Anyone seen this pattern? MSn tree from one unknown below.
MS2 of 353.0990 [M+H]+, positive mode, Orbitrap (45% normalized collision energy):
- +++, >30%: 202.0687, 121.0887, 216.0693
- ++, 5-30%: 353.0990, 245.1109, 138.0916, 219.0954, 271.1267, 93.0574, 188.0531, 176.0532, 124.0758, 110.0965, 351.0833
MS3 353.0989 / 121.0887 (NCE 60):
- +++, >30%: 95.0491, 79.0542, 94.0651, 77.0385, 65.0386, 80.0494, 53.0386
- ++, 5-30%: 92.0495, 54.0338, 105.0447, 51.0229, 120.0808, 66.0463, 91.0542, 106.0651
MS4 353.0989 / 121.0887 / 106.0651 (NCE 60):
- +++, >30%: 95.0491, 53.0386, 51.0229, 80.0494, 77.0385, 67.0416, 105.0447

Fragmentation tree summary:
C16H21N2O3S2+, minus C8H10NO3S2 gives C8H11N+, minus CH3 gives C7H8N+
1. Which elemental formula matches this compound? C16H20N2O3S2
2. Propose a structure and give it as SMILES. O=S1(=O)CC(O)C(N2CCC(c3nc4ccccc4s3)CC2)C1
